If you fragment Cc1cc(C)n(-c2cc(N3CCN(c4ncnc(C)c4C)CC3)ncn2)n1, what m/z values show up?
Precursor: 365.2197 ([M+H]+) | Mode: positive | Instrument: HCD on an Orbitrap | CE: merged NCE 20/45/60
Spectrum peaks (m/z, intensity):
# ABUNDANT, above 30% of base peak
150.1024 [C8H12N3+] / 216.1245 [C11H14N5+] / 365.2190 [C19H25N8+]
# LESS ABUNDANT, 5-30%
176.1182 [C10H14N3+] / 242.1402 [C13H16N5+]
# LOW ABUNDANCE, below 5%
44.0495 [C2H6N+] / 66.0337 [C4H4N+] / 93.0446 [C5H5N2+] / 97.0759 [C5H9N2+] / 123.0916
